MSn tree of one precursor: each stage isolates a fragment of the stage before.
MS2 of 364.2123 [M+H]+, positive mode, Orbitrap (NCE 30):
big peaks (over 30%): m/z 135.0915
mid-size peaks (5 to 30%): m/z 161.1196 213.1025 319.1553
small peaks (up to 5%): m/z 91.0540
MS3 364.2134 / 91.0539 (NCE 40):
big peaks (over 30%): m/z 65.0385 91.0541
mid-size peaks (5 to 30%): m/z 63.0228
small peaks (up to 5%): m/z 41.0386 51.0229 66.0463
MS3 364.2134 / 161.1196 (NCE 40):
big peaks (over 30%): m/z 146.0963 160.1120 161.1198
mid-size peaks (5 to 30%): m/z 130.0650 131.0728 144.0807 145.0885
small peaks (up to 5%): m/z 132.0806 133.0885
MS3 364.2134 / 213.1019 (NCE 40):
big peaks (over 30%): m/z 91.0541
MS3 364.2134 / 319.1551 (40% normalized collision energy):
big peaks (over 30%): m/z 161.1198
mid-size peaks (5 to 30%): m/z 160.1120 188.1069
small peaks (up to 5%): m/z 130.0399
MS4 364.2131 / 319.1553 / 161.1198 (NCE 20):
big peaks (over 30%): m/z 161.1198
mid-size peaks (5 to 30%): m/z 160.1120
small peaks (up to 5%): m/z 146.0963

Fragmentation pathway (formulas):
C21H26N5O+, minus C14H19N5O gives C7H7+
C21H26N5O+, minus C8H13N3 gives C13H13N2O+
C21H26N5O+, minus C2H7N gives C19H19N4O+
Formula	C21H25N5O
Smiles	Cn1cc2c(n1)CCCC2NC(=O)c1cnn(Cc2ccccc2)c1CC
